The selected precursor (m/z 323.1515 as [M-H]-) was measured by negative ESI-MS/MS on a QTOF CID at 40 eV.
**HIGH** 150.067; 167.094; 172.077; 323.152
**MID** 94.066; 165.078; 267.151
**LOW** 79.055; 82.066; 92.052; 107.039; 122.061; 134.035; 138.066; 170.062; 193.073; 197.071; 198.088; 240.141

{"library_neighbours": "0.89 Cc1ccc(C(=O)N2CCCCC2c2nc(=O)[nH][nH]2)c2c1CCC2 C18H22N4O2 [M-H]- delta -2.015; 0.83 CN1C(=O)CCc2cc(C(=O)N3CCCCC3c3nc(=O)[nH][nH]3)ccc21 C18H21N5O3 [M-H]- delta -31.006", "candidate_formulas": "C18H20N4O2 (+0.5 ppm), C10H21F5N4O2 (+1.0 ppm), C12H26Cl2N6 (-2.5 ppm), C12H22F2N4O4 (-6.6 ppm); 33 CHNOPSFCl formulas within 10 ppm", "formula": "C18H20N4O2", "fragments": "172.077 C11H10NO-; 167.094 C7H11N4O-; 165.078 C7H9N4O-; 150.067 C7H8N3O-; 94.066 C6H8N-", "smiles": "O=C(c1ccc2c(c1)CCC=C2)N1CCCCC1c1nc(=O)[nH][nH]1"}
